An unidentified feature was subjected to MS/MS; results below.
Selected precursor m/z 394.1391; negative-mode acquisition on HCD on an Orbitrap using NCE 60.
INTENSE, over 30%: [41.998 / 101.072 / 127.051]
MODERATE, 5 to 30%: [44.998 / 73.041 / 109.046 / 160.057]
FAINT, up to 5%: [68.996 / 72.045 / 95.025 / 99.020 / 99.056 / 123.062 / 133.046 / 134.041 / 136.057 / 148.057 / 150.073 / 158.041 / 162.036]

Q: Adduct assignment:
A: [M+HCOO]-
Q: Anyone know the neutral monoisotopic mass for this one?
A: 349.1413
Q: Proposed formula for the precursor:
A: C16H20F4N3O4-
Q: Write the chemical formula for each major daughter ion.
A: 160.057 C10H7FN-; 127.051 C5H7N2O2-; 109.046 C7H6F-; 101.072 C4H9N2O-; 41.998 CNO-
Q: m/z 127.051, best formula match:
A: C5H7N2O2-
Q: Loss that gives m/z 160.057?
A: C6H13F3N2O4
Q: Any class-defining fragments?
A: 41.998 = cyanate
Q: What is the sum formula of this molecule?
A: C15H19F4N3O2
Q: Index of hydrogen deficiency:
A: 6
Q: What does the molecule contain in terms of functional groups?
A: amide, secondary amine, benzene ring, trifluoromethyl, aryl fluoride
Q: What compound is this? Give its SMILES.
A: CCNC(=O)CNC(=O)C(NCC(F)(F)F)c1ccc(F)cc1C
